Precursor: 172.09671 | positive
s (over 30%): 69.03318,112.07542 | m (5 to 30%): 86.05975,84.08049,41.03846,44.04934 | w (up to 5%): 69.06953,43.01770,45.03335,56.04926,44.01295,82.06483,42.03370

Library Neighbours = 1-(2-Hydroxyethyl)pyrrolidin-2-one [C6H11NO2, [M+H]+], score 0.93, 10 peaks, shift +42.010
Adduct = [M+H]+
Candidate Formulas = C8H13NO3 (-0.6 ppm)
Formula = C8H13NO3
Precursor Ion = C8H14NO3+
Fragments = 112.07542 C6H10NO+, 86.05975 C4H8NO+, 84.08049 C5H10N+, 69.03318 C4H5O+, 44.04934 C2H6N+, 41.03846 C3H5+
Smiles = CC(CC(=O)O)N1CCCC1=O
Instrument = Orbitrap ID-X
Collision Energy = 60% (normalized)
